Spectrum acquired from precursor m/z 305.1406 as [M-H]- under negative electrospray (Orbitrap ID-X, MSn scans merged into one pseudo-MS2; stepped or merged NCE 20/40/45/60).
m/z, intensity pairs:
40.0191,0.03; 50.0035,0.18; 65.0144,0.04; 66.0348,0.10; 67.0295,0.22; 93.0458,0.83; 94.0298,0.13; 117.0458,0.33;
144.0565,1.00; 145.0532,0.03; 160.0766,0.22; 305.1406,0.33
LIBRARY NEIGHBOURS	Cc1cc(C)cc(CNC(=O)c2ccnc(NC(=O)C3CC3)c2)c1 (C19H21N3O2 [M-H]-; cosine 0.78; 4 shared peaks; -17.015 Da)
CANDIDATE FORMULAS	C10H19F5N4O (-0.1 ppm), C18H18N4O (-0.6 ppm), C18H26S2 (+0.9 ppm), C15H27FOS2 (-2.8 ppm), C15H24F2O2S (+4.5 ppm); 14 CHNOPSFCl formulas within 5 ppm
FORMULA	C18H18N4O
FRAGMENTS	160.0766 C10H10NO-; 145.0532 C9H7NO-; 144.0565 C8H6N3-; 93.0458 C5H5N2-; 67.0295 C3H3N2-; 65.0144 C3HN2-; 50.0035 C3N-
SMILES	Cc1cc(C)c(NC(=O)c2ccc(-n3cccn3)nc2)c(C)c1
NAME	N-mesityl-6-(1H-pyrazol-1-yl)nicotinamide
